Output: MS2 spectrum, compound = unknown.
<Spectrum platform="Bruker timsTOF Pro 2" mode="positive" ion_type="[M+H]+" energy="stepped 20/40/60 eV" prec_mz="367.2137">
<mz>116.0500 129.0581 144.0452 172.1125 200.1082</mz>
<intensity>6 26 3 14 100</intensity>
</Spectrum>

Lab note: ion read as [M+H]+, so M = 367.2137 - 1.0073 = 366.2064 Da.
Mass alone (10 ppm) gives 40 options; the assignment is C21H26N4O2, error +2.3 ppm, RDBE 11.
My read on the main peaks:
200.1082 C13H14NO+, loss of C8H13N3O
172.1125 C12H14N+, loss of C9H13N3O2
129.0581 C9H7N+, loss of C12H20N3O2
116.0500 C8H6N+, loss of C13H21N3O2
Answer: 4-[2-(5-methyl-1,2,4-oxadiazol-3-yl)piperidine-1-carbonyl]-1-(2-methylpropyl)-1H-indole; C21H26N4O2; Cc1nc(C2CCCCN2C(=O)c2cccc3c2ccn3CC(C)C)no1
